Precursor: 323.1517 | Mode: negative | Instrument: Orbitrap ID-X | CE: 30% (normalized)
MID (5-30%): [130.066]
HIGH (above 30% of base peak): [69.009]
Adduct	[M-H]-
Candidate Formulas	C11H20N10S (-1.0 ppm), C18H20N4O2 (+1.1 ppm), C13H23F3N4S (-1.8 ppm), C15H24ClF3N2 (+3.0 ppm), C13H21ClN8 (+3.7 ppm); 16 CHNOPSFCl formulas within 5 ppm
Formula	C18H20N4O2
Precursor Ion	C18H19N4O2-
Fragments	130.066 C9H8N-; 69.009 C2HN2O-
Smiles	O=C(Cc1c[nH]c2c(C)cccc12)N1CCCCC1c1ncon1
